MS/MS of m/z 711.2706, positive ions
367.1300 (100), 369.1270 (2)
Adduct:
[2M+Na]+
So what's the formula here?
C18H21ClN4O
Instrument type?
Bruker timsTOF Pro 2
CE:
40 eV
Collision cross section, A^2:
256.0
